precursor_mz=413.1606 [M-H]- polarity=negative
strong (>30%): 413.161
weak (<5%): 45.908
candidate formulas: C23H26O7 (+0.1 ppm), C18H35ClO4S2 (+3.3 ppm), C14H25F3N6O3S (+4.3 ppm); 73 CHNOPSFCl formulas within 5 ppm
formula: C23H26O7
rdbe: 11
instrument: Orbitrap ID-X
collision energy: 20% (normalized)
